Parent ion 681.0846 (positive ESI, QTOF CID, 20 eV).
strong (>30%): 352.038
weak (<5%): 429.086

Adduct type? [2M+Na]+. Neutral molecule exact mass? 329.0482. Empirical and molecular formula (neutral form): C12H12FN3O5S.
